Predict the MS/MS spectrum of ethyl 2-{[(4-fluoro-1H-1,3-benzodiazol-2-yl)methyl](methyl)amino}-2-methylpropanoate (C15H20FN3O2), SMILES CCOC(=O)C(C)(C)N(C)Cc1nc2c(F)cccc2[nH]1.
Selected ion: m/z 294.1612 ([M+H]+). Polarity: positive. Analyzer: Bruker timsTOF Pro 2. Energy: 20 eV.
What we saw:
158.1182	100
294.1618	35
220.1250	28
146.1181	27
130.1231	18
149.0513	5
180.0939	4
